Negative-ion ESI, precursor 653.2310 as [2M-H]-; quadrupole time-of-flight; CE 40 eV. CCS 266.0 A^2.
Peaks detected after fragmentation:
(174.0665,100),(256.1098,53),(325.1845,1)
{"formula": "C15H16F3N3O2", "rdbe": "8"}
